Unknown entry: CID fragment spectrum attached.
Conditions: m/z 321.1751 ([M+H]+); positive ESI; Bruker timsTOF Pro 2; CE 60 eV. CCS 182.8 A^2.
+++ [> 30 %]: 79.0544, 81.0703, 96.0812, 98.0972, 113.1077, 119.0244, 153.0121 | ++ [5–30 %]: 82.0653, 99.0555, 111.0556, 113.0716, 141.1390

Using [M+H]+, the arithmetic 321.1751 - 1.0073 gives 320.1678 Da for M.
A 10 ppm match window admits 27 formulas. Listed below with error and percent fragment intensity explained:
C16H24N4OS +2.3 ppm, 100%
C15H26ClFN2O2 +3.6 ppm, 83%
C14H26FN2O3P +4.1 ppm, 83%
C13H20N8O2 -9.7 ppm, 80%
On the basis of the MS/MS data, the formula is C16H24N4OS (+2.3 ppm; 7 rings and double bonds).
Product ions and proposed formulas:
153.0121 C6H5N2OS+, loss of C10H20N2
119.0244 C6H3N2O+, loss of C10H22N2S
113.1077 C6H13N2+, loss of C10H12N2OS
98.0972 C6H12N+, loss of C10H13N3OS
96.0812 C6H10N+, loss of C10H15N3OS
81.0703 C6H9+, loss of C10H16N4OS
79.0544 C6H7+, loss of C10H18N4OS
Pieces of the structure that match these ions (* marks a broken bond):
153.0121 *Sc1ccc(NC(*)=O)cn1
119.0244 *C(=O)Nc1ccc(*)nc1
What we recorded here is N-[6-(ethylsulfanyl)pyridin-3-yl]-9-methyl-3,9-diazabicyclo[4.2.1]nonane-3-carboxamide, with formula C16H24N4OS and SMILES CCSc1ccc(NC(=O)N2CCC3CCC(C2)N3C)cn1.
